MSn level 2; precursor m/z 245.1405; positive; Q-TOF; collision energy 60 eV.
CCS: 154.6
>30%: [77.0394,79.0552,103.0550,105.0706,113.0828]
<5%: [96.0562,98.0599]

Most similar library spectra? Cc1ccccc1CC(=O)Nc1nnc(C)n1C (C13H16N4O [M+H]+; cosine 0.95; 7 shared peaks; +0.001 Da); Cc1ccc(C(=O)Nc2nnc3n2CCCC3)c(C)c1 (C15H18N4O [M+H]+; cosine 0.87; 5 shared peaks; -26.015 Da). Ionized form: [M+H]+. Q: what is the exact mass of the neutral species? 244.1324. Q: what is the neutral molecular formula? C13H16N4O. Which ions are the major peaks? 113.0828 C4H9N4+; 105.0706 C8H9+; 103.0550 C8H7+; 96.0562 C4H6N3+; 79.0552 C6H7+; 77.0394 C6H5+. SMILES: Cc1nnc(NC(=O)C(C)c2ccccc2)n1C.
